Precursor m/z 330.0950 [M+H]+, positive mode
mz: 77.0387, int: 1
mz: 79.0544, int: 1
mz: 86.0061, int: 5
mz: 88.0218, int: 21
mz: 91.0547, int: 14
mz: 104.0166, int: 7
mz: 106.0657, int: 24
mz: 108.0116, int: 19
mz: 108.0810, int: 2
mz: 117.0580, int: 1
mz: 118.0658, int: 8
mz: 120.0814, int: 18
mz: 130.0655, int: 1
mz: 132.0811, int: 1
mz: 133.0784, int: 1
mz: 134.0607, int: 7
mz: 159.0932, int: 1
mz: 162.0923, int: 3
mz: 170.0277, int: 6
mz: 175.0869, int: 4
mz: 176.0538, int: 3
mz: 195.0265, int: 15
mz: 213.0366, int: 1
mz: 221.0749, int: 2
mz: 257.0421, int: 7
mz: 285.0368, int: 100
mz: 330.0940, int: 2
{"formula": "C13H19N3O3S2", "precursor_ion": "C13H20N3O3S2+", "groups": "amide, sulfonamide, thioether, benzene ring", "smiles": "Cc1ccccc1NC(=O)C1CSCN1S(=O)(=O)N(C)C", "instrument": "Bruker timsTOF Pro 2", "collision_energy": "stepped 20/40/60 eV", "ccs": "170.0"}
